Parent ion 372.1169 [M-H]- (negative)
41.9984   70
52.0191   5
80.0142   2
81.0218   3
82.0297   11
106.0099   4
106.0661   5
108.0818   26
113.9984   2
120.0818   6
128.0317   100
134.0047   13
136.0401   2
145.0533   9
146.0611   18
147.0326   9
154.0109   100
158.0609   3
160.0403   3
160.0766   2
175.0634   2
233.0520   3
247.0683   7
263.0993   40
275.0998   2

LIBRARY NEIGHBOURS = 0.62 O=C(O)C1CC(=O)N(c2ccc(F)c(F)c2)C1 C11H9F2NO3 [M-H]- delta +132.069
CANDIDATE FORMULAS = C13H22ClF6NO2 (-0.4 ppm), C19H17F2N3O3 (+1.0 ppm), C13H23Cl2F2N5O (-1.6 ppm), C14H17F6N3O2 (+4.5 ppm); 52 CHNOPSFCl formulas within 5 ppm
FORMULA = C19H17F2N3O3
FRAGMENTS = 154.0109 C7H2F2NO-; 128.0317 C6H4F2N-; 41.9984 CNO-
SMILES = C(=O)(C(=O)NCC#C)c1c(C)c(C(=O)Nc2ccc(F)c(F)c2)n(C)c1C
NAME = GLP-26
INSTRUMENT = Orbitrap ID-X
COLLISION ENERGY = NCE 60
